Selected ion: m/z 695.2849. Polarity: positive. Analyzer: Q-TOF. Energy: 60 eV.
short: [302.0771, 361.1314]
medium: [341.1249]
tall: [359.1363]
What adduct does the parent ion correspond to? [2M+Na]+. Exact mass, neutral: 336.1474. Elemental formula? C20H20N2O3. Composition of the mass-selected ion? C40H40N4NaO6+.
